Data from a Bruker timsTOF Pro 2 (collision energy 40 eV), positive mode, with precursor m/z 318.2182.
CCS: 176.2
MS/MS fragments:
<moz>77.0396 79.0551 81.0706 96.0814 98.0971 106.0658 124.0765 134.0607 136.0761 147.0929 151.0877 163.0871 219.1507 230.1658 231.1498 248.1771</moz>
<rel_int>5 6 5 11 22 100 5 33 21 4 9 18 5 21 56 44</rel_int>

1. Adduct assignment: [M+H]+
2. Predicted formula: C18H27N3O2
3. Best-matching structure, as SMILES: CCCC(=O)NCC1CCCN(C(=O)c2cc(CC)ccn2)C1
